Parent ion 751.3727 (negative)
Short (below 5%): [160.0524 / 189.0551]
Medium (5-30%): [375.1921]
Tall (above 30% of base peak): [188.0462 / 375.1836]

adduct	[2M-H]-
neutral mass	376.1899
formula	C22H24N4O2
smiles	Cc1[nH]c2ccnn2c(=O)c1CC(=O)N1c2ccccc2C2(C)CCCCC12
instrument	Bruker timsTOF Pro 2
collision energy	60 eV
ccs	273.3
